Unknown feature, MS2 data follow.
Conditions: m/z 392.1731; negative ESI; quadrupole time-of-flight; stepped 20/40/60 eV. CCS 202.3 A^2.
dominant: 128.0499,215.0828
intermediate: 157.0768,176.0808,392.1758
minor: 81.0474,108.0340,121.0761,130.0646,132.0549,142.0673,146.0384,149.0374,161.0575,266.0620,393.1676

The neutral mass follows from [M-H]- as 392.1731 + 1.0073 = 393.1804 Da.
Mass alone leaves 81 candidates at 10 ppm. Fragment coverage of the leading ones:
C21H23N5O3 +0.7 ppm, 99%
C18H24FN5O4 -2.2 ppm, 99%
C16H24ClN9O +2.9 ppm, 99%
C15H24N9O2P +3.4 ppm, 99%
Equal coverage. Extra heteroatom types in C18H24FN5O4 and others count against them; C21H23N5O3 stands (+0.7 ppm, RDBE 13).
So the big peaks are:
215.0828 C12H11N2O2-, loss of C9H11N3O
157.0768 C10H9N2-, loss of C11H13N3O3
128.0499 C9H6N-, loss of C12H16N4O3
Pieces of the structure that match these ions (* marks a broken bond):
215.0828 *OC(*)C(=O)NCc1cnc2ccccc2c1
157.0768 *NCc1cnc2ccccc2c1
128.0499 *c1cnc2ccccc2c1
Everything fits c1nc2ccccc2cc1CNC(=O)C1OCC(=O)N(CC)C1c1cnn(C)c1, a C21H23N5O3 molecule.
